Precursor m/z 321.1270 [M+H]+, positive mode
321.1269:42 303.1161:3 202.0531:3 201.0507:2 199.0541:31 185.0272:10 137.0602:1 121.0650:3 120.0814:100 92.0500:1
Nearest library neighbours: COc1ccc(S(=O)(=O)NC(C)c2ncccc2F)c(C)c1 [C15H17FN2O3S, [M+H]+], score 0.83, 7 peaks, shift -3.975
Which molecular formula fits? C16H20N2O3S
Assign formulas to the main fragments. 202.0531 C8H12NO3S+; 185.0272 C8H9O3S+; 120.0814 C8H10N+
Which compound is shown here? 4-methoxy-2-methyl-N-[(1R)-1-(pyridin-2-yl)propyl]benzene-1-sulfonamide
2D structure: CCC(NS(=O)(=O)c1ccc(OC)cc1C)c1ccccn1
Instrument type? Bruker timsTOF Pro 2
Which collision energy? 20 eV
CCS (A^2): 172.0
